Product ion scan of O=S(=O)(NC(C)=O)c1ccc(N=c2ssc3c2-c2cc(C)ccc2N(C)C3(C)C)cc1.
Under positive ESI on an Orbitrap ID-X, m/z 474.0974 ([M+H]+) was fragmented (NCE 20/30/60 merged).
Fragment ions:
(170.097,5)
(185.120,8)
(211.123,100)
(220.025,10)
(246.041,5)
(261.064,19)
(366.127,3)
(384.084,5)
(402.040,4)
(409.146,19)
(459.074,8)
(474.098,29)
